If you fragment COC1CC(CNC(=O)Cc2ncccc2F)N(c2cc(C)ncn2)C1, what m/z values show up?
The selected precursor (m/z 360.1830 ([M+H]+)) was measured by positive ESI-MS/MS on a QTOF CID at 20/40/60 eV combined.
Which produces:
SMALL | 83.0300, 166.0980 [C8H12N3O+], 82.0660 [C5H8N+], 122.0720, 107.0611, 133.0731, 159.0797
MEDIUM | 249.1352 [C12H17N4O2+], 93.0456
LARGE | 360.1840 [C18H23FN5O2+], 206.1294, 223.1560, 110.0407 [C6H5FN+], 174.1031 [C10H12N3+], 138.0356 [C7H5FNO+], 134.0719
Ion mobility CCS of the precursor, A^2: 185.1
